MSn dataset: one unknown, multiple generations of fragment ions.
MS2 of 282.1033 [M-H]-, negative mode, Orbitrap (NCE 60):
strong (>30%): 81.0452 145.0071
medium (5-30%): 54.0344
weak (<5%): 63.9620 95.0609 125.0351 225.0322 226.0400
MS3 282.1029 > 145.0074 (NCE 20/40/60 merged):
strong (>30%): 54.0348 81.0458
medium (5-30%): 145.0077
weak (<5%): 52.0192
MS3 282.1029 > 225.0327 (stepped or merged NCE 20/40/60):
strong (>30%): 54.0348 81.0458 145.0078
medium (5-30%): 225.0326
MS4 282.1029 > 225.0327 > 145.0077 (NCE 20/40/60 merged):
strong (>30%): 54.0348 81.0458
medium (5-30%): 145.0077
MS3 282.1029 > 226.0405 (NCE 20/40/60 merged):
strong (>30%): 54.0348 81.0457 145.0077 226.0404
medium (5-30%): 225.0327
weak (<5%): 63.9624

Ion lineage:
C11H16N5O2S- -(C7H11N3)-> C4H5N2O2S-
C11H16N5O2S- -(C4H9)-> C7H7N5O2S- -(C3H2N3)-> C4H5N2O2S-
C11H16N5O2S- -(C4H8)-> C7H8N5O2S-
Give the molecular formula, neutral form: C11H17N5O2S
Translate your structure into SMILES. Cn1nccc1S(=O)(=O)Nc1cnn(C(C)(C)C)c1
